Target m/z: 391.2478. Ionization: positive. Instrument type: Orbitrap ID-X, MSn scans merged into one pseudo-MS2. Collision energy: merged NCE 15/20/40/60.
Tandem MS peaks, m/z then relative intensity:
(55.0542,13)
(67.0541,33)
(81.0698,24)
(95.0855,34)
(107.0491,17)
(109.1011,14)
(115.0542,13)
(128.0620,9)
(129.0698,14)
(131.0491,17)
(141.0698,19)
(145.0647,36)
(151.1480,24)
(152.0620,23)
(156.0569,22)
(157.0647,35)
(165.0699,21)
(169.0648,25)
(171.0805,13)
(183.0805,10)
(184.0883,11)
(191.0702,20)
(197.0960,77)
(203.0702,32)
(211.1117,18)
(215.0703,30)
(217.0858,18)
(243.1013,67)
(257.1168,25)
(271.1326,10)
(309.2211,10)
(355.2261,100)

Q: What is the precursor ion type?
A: [M+H]+
Q: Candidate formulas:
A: C23H34O5 (-0.3 ppm), C19H30F4N4 (-0.3 ppm), C16H34N6O3S (-2.0 ppm), C17H35N4O4P (+2.4 ppm), C24H30N4O (-3.7 ppm); 18 CHNOPSFCl formulas within 5 ppm
Q: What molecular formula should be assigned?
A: C23H34O5
Q: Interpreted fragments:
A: 355.2261 C23H31O3+, 243.1013 C15H15O3+, 197.0960 C14H13O+, 157.0647 C11H9O+, 145.0647 C10H9O+
Q: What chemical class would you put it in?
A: Benzene and substituted derivatives / Phenoxyacetic acid derivatives
Q: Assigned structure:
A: C(CCC)CC(O)CCC1C(O)CC2Cc3c(cccc3OCC(=O)O)CC21
Q: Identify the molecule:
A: Treprostinil
